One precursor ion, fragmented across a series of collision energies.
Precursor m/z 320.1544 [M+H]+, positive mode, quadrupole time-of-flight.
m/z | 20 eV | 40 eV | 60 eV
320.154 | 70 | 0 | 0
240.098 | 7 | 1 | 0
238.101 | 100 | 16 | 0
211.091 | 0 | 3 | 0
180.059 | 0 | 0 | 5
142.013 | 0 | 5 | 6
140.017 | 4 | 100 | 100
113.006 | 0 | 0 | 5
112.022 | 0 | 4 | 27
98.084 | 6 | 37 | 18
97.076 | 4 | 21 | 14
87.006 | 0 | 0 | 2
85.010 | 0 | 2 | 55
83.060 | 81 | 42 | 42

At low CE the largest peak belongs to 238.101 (C11H16N3OS+); by high CE, 140.017 (C6H6NOS+) is largest.
Peak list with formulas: 238.101 C11H16N3OS+; 140.017 C6H6NOS+; 112.022 C5H6NS+; 98.084 C5H10N2+; 97.076 C5H9N2+; 83.060 C4H7N2+. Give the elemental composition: C15H21N5OS. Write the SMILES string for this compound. CCc1ncsc1C(=O)N1CCN(C)C(c2nccn2C)C1.
